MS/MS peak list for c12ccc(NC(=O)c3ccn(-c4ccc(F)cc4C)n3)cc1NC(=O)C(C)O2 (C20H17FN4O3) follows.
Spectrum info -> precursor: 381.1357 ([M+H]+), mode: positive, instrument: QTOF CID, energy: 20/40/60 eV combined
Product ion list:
(203.062 1.000) (160.044 0.194) (381.137 0.107) (148.056 0.082) (135.048 0.037) (146.041 0.034) (175.067 0.026) (363.126 0.020)
